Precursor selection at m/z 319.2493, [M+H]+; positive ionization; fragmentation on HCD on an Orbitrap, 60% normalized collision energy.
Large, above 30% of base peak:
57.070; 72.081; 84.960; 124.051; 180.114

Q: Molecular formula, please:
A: C18H30N4O
Q: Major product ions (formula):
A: 124.051 C5H6N3O+; 72.081 C4H10N+; 57.070 C4H9+
Q: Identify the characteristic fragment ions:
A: 57.070 = butyl cation
Q: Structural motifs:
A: urea, piperidine, pyrazole
Q: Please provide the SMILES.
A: CC1CCN(C(=O)Nc2cc(C(C)(C)C)nn2C)CC12CCC2
